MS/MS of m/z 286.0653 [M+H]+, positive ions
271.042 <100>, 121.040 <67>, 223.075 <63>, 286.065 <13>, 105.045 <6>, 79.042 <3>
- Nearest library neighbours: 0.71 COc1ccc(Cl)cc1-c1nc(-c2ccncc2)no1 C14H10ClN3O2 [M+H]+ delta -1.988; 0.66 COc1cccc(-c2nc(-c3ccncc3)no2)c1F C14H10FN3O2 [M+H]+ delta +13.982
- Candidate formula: C14H11N3O2S
- Main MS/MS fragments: 271.042 C13H9N3O2S+; 223.075 C13H9N3O+
- NEUTRAL_LOSSES: CH3 (a methyl radical) to 271.042
- Functional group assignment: benzene ring, pyridine
- SMILES: CS(=O)c1ccc(-c2nc(-c3ccncc3)no2)cc1
- Which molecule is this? 4-[5-(4-methanesulfinylphenyl)-1,2,4-oxadiazol-3-yl]pyridine
- Instrument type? Bruker timsTOF Pro 2
- Energy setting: stepped 20/40/60 eV
